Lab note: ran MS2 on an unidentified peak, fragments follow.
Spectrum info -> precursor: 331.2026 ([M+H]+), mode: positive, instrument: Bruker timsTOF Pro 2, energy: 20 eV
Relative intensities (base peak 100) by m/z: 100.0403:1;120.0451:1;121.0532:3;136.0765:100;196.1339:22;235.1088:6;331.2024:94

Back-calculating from [M+H]+, 331.2026 - 1.0073 yields a neutral mass of 330.1953 Da.
Formula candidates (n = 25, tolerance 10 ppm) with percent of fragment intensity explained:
C12H26N8OS +0.9 ppm, 99%
C19H26N2O3 +3.0 ppm, 100%
C14H27ClN6O +5.6 ppm, 98%
C13H27N6O2P +6.1 ppm, 100%
C12H23FN8O2 +7.6 ppm, 100%
Fragment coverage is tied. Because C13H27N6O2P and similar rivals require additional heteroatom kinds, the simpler C19H26N2O3 is chosen (+3.0 ppm; RDBE 8).
So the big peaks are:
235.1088 C12H15N2O3+, loss of C7H12
196.1339 C11H18NO2+, loss of C8H9NO
136.0765 C8H10NO+, loss of C11H17NO2
The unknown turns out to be 1-(2-methoxyphenyl)-N-(4-methylcyclohexyl)-5-oxopyrrolidine-3-carboxamide; its formula is C19H26N2O3 and its SMILES is c1(OC)ccccc1N1CC(C(=O)NC2CCC(C)CC2)CC1=O.
